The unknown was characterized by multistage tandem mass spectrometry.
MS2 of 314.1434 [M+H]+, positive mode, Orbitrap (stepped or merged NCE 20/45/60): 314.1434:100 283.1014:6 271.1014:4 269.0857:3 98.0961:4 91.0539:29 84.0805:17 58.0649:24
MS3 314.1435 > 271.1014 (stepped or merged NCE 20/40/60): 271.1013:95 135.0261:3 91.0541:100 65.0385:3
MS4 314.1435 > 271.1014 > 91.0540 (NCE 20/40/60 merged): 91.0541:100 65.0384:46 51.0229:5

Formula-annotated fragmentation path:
C16H20N5S+ -(C2H5N)-> C14H15N4S+ -(C7H8N4S)-> C7H7+
Q: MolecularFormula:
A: C16H19N5S
Q: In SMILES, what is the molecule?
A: CN1CCCC(c2nnc3sc(Cc4ccccc4)nn23)C1
